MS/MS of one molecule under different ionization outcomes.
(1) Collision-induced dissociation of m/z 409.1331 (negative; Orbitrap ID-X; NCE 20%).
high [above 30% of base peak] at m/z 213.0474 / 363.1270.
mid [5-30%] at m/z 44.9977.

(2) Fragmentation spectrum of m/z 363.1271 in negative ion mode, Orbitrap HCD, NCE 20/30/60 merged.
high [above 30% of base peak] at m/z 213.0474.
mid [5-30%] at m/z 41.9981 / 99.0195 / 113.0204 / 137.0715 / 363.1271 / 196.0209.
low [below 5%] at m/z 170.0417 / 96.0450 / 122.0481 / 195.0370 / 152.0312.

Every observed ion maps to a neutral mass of 364.1349 from 409.1331 as [M+HCOO]-, 364.1344 from 363.1271 as [M-H]-.
Provide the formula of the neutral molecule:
C17H18F2N4O3
Can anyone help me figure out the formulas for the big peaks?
from the [M-H]- precursor, 170.0417 C8H6F2NO-; 137.0715 C7H9N2O-; 113.0204 C6H3F2-; 99.0195 C3H3N2O2-; 41.9981 CNO-
Putative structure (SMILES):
Cc1noc(C2CCCN(C(=O)CNC(=O)c3ccc(F)c(F)c3)C2)n1
